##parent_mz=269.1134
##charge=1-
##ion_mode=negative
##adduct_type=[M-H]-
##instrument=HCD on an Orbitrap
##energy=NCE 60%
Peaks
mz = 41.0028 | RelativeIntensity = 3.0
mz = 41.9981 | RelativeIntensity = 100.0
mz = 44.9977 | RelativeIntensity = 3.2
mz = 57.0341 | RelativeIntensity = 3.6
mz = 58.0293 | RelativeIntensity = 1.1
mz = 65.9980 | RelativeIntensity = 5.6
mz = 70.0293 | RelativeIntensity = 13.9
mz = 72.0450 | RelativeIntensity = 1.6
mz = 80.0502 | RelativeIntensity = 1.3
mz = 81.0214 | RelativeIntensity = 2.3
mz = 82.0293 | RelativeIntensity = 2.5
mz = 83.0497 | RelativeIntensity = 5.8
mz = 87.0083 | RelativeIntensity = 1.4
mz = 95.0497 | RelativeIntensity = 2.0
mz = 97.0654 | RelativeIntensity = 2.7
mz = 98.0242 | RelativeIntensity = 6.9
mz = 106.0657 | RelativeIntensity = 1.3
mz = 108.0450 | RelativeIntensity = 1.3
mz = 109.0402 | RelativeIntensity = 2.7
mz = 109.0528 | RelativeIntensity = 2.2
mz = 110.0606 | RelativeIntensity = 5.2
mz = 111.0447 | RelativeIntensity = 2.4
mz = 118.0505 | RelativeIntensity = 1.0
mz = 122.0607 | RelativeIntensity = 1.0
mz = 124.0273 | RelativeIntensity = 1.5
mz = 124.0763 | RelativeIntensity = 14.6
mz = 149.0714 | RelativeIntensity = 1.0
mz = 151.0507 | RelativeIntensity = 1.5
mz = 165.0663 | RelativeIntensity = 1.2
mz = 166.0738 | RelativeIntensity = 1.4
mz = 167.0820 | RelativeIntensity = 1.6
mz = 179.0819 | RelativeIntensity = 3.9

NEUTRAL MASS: 270.1216
FORMULA: C12H18N2O5
FRAGMENTS: 124.0763 C7H10NO-; 70.0293 C3H4NO-; 41.9981 CNO-
DIAGNOSTIC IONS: 41.9981 = cyanate
GROUPS: carboxylic acid; amide; alcohol
NAME: 2-hydroxy-2-methyl-3-{[3-methyl-5-(propan-2-yl)-1,2-oxazol-4-yl]formamido}propanoic acid
SMILES: Cc1noc(C(C)C)c1C(=O)NCC(C)(O)C(=O)O
